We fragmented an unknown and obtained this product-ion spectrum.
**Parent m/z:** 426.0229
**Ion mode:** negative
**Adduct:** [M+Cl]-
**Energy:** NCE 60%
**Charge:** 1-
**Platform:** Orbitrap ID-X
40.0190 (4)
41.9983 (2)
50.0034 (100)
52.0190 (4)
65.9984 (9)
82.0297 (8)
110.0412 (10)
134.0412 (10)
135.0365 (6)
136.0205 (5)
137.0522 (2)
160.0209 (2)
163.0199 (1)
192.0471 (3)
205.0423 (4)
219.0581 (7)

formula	C18H12ClF2N3O3
smiles	COc1cc(=O)n(-c2ccc(F)cc2)nc1C(=O)Nc1ccc(F)c(Cl)c1
